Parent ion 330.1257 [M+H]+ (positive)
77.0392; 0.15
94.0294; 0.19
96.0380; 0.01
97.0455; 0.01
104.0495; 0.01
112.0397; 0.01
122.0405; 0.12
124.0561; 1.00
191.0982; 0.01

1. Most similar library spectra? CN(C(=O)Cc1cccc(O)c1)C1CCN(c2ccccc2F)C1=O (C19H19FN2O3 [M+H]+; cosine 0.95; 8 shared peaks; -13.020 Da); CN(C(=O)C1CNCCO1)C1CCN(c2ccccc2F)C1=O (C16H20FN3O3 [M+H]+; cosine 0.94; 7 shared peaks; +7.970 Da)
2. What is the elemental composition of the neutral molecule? C17H16FN3O3
3. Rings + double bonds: 11
4. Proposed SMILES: CN(C(=O)c1ncccc1O)C1CCN(c2ccccc2F)C1=O
5. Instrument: Bruker timsTOF Pro 2
6. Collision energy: 60 eV
7. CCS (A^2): 173.3
